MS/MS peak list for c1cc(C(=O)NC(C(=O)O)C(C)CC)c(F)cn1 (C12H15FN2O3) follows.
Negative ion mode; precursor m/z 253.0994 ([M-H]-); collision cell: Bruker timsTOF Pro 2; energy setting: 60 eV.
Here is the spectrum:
76.020/100|96.026/57|116.050/5
Ion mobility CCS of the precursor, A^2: 158.5
